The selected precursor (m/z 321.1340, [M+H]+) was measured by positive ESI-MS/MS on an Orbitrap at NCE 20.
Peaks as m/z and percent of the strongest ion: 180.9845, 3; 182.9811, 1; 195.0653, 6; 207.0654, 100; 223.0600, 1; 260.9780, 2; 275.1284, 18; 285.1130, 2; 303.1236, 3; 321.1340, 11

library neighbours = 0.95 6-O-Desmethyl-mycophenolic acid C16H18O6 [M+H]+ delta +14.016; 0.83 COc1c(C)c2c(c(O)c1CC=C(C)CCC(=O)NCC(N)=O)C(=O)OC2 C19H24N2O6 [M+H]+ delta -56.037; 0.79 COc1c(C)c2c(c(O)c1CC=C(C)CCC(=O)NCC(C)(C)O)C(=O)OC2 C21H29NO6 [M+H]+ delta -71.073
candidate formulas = C18H24OS2 (-0.4 ppm), C8H22F2N6OS2 (+0.8 ppm), C17H20O6 (+2.3 ppm); 27 CHNOPSFCl formulas within 5 ppm
formula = C17H20O6
fragments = 303.1236 C17H19O5+; 275.1284 C16H19O4+; 207.0654 C11H11O4+; 195.0653 C10H11O4+
neutral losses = H2O (water) to 303.1236; CH2O2 (formic acid (or H2O + CO)) to 275.1284
rdbe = 8
class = Organoheterocyclic compounds > Isocoumarans > Isobenzofuranones
np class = Polyketides / Cyclic polyketides / Phthalide derivatives
smiles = COc1c(C)c2c(c(O)c1CC=C(C)CCC(=O)O)C(=O)OC2
name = mycophenolic acid
